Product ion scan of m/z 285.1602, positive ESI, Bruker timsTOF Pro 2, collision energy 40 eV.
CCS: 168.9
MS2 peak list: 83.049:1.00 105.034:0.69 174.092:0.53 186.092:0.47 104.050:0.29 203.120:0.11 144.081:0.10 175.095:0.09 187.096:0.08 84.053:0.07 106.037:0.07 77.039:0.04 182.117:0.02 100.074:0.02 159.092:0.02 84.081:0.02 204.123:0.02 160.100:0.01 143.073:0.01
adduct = [M+H]+
formula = C17H20N2O2
smiles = c1ccccc1-c1nc(CCNC(=O)C2CCC2)c(C)o1
